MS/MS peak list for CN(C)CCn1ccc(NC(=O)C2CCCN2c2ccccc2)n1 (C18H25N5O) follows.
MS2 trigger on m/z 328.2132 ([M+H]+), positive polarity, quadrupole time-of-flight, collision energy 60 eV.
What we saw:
**TALL (> 30 %)** 104.0500 [C7H6N+], 146.0969 [C10H12N+]
**MEDIUM (5–30 %)** 72.0818 [C4H10N+], 77.0393 [C6H5+], 144.0813 [C10H10N+]
**SHORT (≤ 5 %)** 118.0663 [C8H8N+], 130.0655 [C9H8N+], 131.0734 [C9H9N+]
CCS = 182.4
